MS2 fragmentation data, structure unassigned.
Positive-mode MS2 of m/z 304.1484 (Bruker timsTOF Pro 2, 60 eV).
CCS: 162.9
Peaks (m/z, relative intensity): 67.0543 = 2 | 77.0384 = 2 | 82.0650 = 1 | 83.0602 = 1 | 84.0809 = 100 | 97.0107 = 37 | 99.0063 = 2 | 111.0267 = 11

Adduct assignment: [M+H]+. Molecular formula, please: C16H21N3OS. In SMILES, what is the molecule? Cc1cnn(C2CCCN(C(=O)CCc3ccsc3)C2)c1.
